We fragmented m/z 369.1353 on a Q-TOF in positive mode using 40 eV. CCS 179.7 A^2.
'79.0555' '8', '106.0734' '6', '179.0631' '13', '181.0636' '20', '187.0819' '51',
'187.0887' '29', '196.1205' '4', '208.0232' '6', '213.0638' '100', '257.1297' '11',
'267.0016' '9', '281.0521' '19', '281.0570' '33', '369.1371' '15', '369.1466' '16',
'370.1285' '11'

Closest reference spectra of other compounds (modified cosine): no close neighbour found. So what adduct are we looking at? [M+Na]+. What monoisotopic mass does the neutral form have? 346.1463. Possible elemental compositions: C17H22N4O2S (-0.8 ppm), C11H28Cl2N6S (-3.6 ppm), C24H23Cl (-7.9 ppm); 67 CHNOPSFCl formulas within 10 ppm. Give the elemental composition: C17H22N4O2S. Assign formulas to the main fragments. 213.0638 C10H10N2NaO2+; 79.0555 C6H7+. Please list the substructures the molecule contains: amide, urea, benzene ring, thiazole. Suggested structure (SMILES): CCc1nc(C(C)NC(=O)NCCc2cccc(C(N)=O)c2)cs1.
